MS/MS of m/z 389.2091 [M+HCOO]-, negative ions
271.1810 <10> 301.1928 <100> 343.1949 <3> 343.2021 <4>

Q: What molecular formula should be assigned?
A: C20H28N2O3
Q: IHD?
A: 8
Q: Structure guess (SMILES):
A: C1CCC(CNC(=O)C2COCCN2C(C)=O)(Cc2ccccc2)C1
Q: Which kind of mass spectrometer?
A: Bruker timsTOF Pro 2
Q: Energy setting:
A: 40 eV
Q: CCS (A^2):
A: 194.8
